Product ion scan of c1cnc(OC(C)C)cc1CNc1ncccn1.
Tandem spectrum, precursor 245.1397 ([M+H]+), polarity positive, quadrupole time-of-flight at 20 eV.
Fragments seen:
strong (above 30% of base peak) at m/z 203.0937.
medium (5-30%) at m/z 96.0563 108.0452.
Collision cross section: 156.7
